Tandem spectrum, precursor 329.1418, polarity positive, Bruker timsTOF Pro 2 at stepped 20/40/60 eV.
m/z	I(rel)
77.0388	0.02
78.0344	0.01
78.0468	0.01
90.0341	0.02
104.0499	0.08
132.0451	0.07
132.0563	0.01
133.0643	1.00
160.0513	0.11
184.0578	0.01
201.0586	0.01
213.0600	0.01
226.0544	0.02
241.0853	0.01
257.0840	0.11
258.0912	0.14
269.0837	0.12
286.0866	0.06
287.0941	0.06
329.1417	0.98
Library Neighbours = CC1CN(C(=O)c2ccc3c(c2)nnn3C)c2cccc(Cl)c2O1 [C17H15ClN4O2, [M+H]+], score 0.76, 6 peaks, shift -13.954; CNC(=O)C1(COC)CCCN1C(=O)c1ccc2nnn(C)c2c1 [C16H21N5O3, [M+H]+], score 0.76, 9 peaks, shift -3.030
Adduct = [M+H]+
Neutral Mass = 328.1336
Candidate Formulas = C14H26F2O2S2 (+0.9 ppm), C16H22ClFN2O2 (-2.6 ppm), C17H17FN4O2 (+3.0 ppm), C12H18ClFN8 (+5.6 ppm), C12H26ClN2O4P (+8.1 ppm); 50 CHNOPSFCl formulas within 10 ppm
Formula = C17H17FN4O2
Fragments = 287.0941 C14H12FN4O2+; 286.0866 C14H11FN4O2+; 269.0837 C14H10FN4O+; 257.0840 C13H10FN4O+; 133.0643 C9H9O+
Neutral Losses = C3H6 (propene) to 287.0941
Smiles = CCCOc1cc(F)ccc1NC(=O)c1ccc2c(c1)nnn2C
